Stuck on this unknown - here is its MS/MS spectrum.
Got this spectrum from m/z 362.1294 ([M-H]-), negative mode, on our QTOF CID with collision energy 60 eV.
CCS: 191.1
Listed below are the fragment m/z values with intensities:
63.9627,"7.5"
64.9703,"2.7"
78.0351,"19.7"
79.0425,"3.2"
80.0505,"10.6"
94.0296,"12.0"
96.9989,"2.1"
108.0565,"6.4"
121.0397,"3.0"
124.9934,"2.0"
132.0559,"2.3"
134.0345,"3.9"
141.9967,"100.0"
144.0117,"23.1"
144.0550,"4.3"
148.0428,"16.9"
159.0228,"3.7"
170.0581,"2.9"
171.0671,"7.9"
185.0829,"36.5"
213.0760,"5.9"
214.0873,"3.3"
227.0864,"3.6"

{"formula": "C16H21N5O3S", "smiles": "Cc1nnccc1NC(=O)c1cc(S(=O)(=O)N2CCCCC2)cn1C"}
